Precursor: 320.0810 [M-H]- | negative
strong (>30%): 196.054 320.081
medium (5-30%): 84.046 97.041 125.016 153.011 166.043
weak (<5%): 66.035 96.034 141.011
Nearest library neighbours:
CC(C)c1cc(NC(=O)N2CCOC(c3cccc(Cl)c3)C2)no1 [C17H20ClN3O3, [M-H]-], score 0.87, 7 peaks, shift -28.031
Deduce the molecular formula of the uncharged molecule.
C15H16ClN3O3
What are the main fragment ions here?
196.054 C10H11ClNO-, 166.043 C9H9ClN-, 153.011 C8H6ClO-, 125.016 C7H6Cl-, 97.041 C4H5N2O-, 84.046 C4H6NO-
Exam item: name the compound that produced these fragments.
2-(2-chlorophenyl)-N-(5-methyl-1,2-oxazol-3-yl)morpholine-4-carboxamide
Any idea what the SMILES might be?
Cc1cc(NC(=O)N2CCOC(c3ccccc3Cl)C2)no1
Which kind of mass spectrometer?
Bruker timsTOF Pro 2
Which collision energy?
20 eV
Collision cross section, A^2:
179.4
